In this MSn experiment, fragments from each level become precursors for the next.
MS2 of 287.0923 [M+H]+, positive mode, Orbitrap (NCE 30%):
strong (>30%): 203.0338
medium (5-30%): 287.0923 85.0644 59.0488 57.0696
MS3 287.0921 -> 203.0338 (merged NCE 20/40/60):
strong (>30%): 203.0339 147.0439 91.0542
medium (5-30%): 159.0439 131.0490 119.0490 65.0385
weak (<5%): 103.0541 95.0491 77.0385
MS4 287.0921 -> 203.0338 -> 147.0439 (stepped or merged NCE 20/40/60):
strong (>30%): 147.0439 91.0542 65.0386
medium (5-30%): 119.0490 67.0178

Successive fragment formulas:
C16H15O5+ -(C5H8O)-> C11H7O4+ -(C2O2)-> C9H7O2+
1. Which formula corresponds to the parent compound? C16H14O5
2. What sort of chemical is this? Coumarins and derivatives
3. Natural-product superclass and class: Shikimates and Phenylpropanoids; Coumarins; Furocoumarins
4. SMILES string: CC1(C)OC1COc1c2ccoc2cc2oc(=O)ccc12
5. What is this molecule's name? (+)-Oxypeucedanin
